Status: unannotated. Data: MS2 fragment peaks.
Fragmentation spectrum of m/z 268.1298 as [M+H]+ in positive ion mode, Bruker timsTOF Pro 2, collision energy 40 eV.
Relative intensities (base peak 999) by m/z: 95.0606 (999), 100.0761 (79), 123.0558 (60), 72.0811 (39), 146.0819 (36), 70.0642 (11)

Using [M+H]+, the arithmetic 268.1298 - 1.0073 gives 267.1225 Da for M.
Taking C12H17N3O4 from the 16 candidates at 10 ppm (+2.3 ppm error, RDBE 6).
Interpreting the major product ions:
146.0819 C6H12NO3+, loss of C6H6N2O
123.0558 C6H7N2O+, loss of C6H11NO3
100.0761 C5H10NO+, loss of C7H8N2O3; methylene-morpholinium
95.0606 C5H7N2+, loss of C7H11NO4
72.0811 C4H10N+, loss of C8H8N2O4
Likely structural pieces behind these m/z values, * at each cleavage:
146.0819 *N1CC(C)OC(C(=O)O)C1
123.0558 *C(=O)Cc1cnn(C)c1
100.0761 *C1CN(*)CC(C)O1
95.0606 *Cc1cnn(C)c1
Correct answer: CC1CN(C(=O)Cc2cnn(C)c2)CC(C(=O)O)O1 with formula C12H17N3O4
